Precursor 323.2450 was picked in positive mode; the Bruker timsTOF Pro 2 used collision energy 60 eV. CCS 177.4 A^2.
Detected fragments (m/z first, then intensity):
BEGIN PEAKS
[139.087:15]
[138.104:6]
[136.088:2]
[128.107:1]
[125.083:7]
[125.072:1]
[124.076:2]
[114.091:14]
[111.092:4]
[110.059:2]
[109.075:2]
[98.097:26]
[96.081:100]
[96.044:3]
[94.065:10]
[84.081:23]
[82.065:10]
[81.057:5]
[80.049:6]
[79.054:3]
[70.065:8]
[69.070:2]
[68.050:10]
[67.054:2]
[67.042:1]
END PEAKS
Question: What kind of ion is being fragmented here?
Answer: [M+H]+
Question: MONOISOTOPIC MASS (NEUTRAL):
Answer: 322.2369
Question: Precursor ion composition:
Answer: C17H31N4O2+
Question: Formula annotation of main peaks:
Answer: 98.097 C6H12N+; 96.081 C6H10N+; 84.081 C5H10N+
Question: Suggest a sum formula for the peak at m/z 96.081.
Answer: C6H10N+
Question: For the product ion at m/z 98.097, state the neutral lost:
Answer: C11H19N3O2
Question: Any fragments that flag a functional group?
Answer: 70.065 = pyrrolinium (proline/pyrrolidine immonium)
Question: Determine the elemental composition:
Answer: C17H30N4O2
Question: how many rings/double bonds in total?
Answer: 5
Question: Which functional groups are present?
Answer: alcohol; tertiary amine; pyrrolidine
Question: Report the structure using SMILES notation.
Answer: CC(C)Cc1noc(CN2CCCC2CN2CCCC2CO)n1
